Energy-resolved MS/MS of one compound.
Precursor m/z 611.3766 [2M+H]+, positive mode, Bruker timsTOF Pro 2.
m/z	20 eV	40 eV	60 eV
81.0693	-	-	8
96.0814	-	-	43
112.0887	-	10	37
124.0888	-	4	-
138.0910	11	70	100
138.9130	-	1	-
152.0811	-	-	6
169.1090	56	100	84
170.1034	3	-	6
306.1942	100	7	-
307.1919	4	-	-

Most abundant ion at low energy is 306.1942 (C15H24N5O2+); at high energy it is 138.0910 (C8H12NO+).
Which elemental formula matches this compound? C15H23N5O2. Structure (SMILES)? CCC(NCC(=O)Nc1c(C)n[nH]c1C)c1c(C)noc1C.
